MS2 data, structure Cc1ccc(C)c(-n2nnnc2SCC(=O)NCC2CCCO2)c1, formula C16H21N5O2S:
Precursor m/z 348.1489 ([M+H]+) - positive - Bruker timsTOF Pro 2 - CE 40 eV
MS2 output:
strong (>30%): 191.0641 177.0490 147.0922 121.0650 102.0374 85.0649 67.0543
medium (5-30%): 145.0760
CCS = 186.8
